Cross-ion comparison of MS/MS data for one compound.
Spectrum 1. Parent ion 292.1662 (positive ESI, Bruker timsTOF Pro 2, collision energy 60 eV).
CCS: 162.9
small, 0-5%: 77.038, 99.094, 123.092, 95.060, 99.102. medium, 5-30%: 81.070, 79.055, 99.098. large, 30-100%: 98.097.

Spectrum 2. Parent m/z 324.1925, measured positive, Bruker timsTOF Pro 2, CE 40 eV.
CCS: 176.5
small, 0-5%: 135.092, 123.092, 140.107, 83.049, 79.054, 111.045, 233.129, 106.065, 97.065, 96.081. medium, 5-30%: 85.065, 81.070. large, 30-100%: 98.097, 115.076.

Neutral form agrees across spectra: 323.1851 from 292.1662 as [M+H-CH3OH]+, 323.1852 from 324.1925 as [M+H]+.
FORMULA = C16H25N3O4
FRAGMENTS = from the [M+H]+ precursor, 135.092 C8H11N2+; 115.076 C6H11O2+; 98.097 C6H12N+; 85.065 C5H9O+; 81.070 C6H9+
SMILES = COC1(c2nc(C3(NC(C)=O)CCCCC3)no2)CCOCC1
